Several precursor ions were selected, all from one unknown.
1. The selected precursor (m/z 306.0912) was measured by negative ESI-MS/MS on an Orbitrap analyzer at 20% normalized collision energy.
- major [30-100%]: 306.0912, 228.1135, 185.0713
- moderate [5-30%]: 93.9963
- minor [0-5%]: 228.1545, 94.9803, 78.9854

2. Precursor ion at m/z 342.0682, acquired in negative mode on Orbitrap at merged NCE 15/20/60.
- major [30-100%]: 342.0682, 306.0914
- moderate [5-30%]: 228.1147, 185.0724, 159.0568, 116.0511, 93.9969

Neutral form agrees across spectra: 307.0985 from 306.0912 as [M-H]-; 307.0988 from 342.0682 as [M+Cl]-.
Formula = C14H17N3O3S
Fragments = from the [M-H]- precursor, 228.1135 C13H14N3O-, 185.0713 C11H9N2O-, 93.9963 CH4NO2S-, 78.9854 CH3O2S-
Smiles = N1(C(=O)c2cccc3cc[nH]c23)CCN(S(C)(=O)=O)CC1
